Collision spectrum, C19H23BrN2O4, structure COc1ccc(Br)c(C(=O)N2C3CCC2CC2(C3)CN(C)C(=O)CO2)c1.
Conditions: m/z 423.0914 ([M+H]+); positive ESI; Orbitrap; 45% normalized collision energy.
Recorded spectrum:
strong (>30%): 212.9547 [C8H6BrO2+]
medium (5-30%): 105.0697 [C8H9+] 136.1120 [C9H14N+] 423.0912 [C19H24BrN2O4+]
weak (<5%): 122.0964 [C8H12N+] 126.0548 [C6H8NO2+] 194.1176 [C11H16NO2+]
